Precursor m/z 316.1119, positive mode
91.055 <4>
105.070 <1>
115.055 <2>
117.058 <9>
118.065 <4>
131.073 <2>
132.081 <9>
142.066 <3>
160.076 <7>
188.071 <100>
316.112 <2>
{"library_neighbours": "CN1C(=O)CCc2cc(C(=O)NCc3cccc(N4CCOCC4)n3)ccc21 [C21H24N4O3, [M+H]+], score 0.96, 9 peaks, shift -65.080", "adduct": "[M+H]+", "candidate_formulas": "C24H13N (-0.6 ppm), C16H17N3O2S (+1.5 ppm), C15H19ClFNO3 (+2.8 ppm), C17H18NO3P (+7.0 ppm); 47 CHNOPSFCl formulas within 10 ppm", "formula": "C16H17N3O2S", "fragments": "188.071 C11H10NO2+, 160.076 C10H10NO+, 132.081 C9H10N+, 118.065 C8H8N+, 117.058 C8H7N+, 91.055 C7H7+", "diagnostic_ions": "91.055 = benzyl/tropylium", "smiles": "CN(Cc1nccs1)C(=O)c1ccc2c(c1)CCC(=O)N2C", "instrument": "Bruker timsTOF Pro 2", "collision_energy": "20/40/60 eV combined", "ccs": "178.5"}
